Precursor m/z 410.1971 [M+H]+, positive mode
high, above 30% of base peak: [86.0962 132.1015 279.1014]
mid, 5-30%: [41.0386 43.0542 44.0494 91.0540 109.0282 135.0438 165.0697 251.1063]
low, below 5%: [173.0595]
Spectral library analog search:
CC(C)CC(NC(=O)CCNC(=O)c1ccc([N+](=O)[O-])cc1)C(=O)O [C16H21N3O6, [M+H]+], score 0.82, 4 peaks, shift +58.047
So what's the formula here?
C24H27NO5
What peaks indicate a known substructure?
91.0540 = benzyl/tropylium; 86.0962 = leucine/isoleucine immonium
Which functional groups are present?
carboxylic acid, phenol, secondary amine, benzene ring
Best-matching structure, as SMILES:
Cc1c(Cc2ccccc2)c(=O)oc2c(CNC(CC(C)C)C(=O)O)c(O)ccc12
What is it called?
EiM07-17296
Instrument:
Orbitrap ID-X, MSn scans merged into one pseudo-MS2
Energy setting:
stepped or merged NCE 20/30/40/60
